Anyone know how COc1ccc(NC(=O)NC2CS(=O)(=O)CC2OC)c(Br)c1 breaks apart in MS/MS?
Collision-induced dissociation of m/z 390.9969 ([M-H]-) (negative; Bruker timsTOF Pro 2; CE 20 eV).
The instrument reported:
200.959 / 119
199.974 / 591
132.013 / 1000 (C4H6NO2S-)
